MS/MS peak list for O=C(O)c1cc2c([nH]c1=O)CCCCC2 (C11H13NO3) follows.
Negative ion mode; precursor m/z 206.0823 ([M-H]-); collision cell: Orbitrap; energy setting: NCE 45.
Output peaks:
108.0452:6 134.0609:5 160.0765:12 162.0922:100
